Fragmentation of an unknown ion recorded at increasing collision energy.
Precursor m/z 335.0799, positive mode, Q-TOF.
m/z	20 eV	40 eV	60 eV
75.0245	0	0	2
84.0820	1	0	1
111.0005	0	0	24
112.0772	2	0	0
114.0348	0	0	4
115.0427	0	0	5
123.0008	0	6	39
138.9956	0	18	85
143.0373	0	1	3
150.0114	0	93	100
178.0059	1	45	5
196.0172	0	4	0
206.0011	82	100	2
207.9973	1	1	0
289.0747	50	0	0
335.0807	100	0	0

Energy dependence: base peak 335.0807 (C16H16ClN2O4+) at low CE -> 150.0114 (C8H5ClN+) at high CE.
Q: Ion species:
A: [M+H]+
Q: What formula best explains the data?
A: C16H15ClN2O4
Q: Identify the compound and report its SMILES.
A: CC1(C(=O)O)CCN(C(=O)c2ncoc2-c2ccccc2Cl)C1
